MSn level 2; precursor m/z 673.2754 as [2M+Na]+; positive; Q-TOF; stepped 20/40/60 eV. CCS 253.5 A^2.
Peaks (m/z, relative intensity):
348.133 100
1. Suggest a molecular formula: C18H19N3O3
2. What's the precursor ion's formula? C36H38N6NaO6+
3. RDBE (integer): 11
